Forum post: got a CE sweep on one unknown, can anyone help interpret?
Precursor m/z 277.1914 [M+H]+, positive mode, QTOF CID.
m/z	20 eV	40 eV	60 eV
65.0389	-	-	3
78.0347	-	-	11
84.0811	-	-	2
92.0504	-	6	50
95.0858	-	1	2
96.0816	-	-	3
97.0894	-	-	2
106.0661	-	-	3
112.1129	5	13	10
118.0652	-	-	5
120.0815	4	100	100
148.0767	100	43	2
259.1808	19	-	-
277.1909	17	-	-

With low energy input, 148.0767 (C9H10NO+) is the prominent product ion; with high energy input, 120.0815 (C8H10N+) is.
{"fragments": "259.1808 C16H23N2O+; 148.0767 C9H10NO+; 120.0815 C8H10N+; 112.1129 C7H14N+; 92.0504 C6H6N+; 78.0347 C5H4N+", "formula": "C16H24N2O2", "smiles": "CC(C)(O)C1CCCN1C(=O)CCCc1ccccn1", "name": "1-[2-(2-hydroxypropan-2-yl)pyrrolidin-1-yl]-4-(pyridin-2-yl)butan-1-one"}
